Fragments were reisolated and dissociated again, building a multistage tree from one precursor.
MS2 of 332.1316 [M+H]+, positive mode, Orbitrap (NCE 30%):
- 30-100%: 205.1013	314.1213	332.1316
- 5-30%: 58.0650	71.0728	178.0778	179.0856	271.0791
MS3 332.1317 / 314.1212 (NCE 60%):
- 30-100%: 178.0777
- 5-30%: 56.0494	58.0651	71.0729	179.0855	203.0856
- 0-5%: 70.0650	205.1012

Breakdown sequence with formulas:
C18H22NO3S+, minus H2O gives C18H20NO2S+
Neutral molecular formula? C18H21NO3S
Proposed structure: CN(C)CCC1c2ccccc2C(O)c2ccccc2S1(=O)=O
